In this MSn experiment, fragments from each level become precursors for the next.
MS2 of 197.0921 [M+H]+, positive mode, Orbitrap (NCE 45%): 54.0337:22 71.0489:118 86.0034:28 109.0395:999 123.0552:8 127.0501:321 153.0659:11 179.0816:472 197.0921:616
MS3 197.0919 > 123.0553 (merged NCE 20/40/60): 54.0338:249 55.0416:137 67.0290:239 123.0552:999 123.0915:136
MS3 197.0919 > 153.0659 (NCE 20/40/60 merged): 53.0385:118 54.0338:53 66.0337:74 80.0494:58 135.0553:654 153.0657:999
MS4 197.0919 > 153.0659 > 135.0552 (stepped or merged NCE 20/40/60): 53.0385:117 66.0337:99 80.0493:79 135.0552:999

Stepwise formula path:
C9H13N2O3+ -(C3H6O2)-> C6H7N2O+
C9H13N2O3+ -(C2H4O)-> C7H9N2O2+ -(H2O)-> C7H7N2O+
{"formula": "C9H12N2O3", "smiles": "Cn1nc(C(=O)O)cc1C1CCCO1"}
